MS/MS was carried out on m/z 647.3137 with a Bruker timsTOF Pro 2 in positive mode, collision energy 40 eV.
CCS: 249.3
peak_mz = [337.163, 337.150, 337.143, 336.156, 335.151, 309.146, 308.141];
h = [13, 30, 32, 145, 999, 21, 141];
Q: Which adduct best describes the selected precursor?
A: [2M+Na]+
Q: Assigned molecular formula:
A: C14H24N4O2S
Q: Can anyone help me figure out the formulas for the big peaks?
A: 335.151 C14H24N4NaO2S+
